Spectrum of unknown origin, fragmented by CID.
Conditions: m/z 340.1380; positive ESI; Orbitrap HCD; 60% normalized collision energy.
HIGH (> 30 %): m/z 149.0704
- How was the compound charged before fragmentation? [M+H]+
- Monoisotopic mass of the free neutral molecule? 339.1307
- Main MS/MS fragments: 149.0704 C8H9N2O+
- Which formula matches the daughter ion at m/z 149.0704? C8H9N2O+
- Proposed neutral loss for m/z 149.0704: C7H8F3N3
- Formula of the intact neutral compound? C15H16F3N5O
- Double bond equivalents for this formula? 9
- Can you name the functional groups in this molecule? urea, pyridine, pyrazole, trifluoromethyl
- Identify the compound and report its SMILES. Cc1cc(NC(=O)N2CCn3nc(C(F)(F)F)cc3C2)cc(C)n1
